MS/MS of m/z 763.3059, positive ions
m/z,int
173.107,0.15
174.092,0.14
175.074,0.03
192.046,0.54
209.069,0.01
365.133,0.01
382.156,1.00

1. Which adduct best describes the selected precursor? [2M+H]+
2. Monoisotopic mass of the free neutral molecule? 381.1489
3. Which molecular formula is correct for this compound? C21H20FN3O3
4. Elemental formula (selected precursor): C42H41F2N6O6+
5. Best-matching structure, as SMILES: O=C1CCc2cc(C(=O)NC3CCC(=O)NC3c3ccccc3)c(F)cc2N1
6. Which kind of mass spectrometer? Bruker timsTOF Pro 2
7. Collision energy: 20/40/60 eV combined
8. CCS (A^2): 273.8
